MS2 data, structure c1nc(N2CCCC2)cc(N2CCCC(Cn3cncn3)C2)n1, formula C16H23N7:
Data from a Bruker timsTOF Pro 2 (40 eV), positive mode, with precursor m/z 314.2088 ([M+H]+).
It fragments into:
mass=191.1298, height=100 / mass=245.1766, height=73 / mass=314.2097, height=26 / mass=177.1145, height=18 / mass=287.1987, height=18 / mass=217.1458, height=16 / mass=231.1611, height=7 / mass=203.1298, height=6
